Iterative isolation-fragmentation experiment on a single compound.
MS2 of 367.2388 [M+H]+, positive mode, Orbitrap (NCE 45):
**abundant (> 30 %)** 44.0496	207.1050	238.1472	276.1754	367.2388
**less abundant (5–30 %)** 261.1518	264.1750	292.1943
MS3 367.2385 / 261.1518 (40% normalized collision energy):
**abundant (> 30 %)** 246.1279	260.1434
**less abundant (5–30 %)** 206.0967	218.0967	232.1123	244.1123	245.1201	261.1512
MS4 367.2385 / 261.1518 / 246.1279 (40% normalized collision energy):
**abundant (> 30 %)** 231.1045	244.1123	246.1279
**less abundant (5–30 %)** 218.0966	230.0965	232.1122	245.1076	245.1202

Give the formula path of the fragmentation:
C23H31N2O2+, minus C4H12NO2 gives C19H19N+, minus CH3 gives C18H16N+
1. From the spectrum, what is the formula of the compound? C23H30N2O2
2. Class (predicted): Alkaloids and derivatives > Ergoline and derivatives > Clavines and derivatives
3. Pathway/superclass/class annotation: Alkaloids / Tryptophan alkaloids
4. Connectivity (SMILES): C=CC(C)(C)c1[nH]c2cccc3c2c1CC1C3C(OC(C)=O)C(C)CN1C
5. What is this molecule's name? Fumigaclavine C
